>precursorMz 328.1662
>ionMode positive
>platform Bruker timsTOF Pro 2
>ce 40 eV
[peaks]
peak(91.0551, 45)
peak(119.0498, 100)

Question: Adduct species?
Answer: [M+H]+
Question: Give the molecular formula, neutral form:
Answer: C18H21N3O3
Question: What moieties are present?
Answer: amide; benzene ring; morpholine
Question: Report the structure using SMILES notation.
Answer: c1(C2C(C)OCCN2C(=O)c2cccc(C)c2)nc(C2CC2)no1
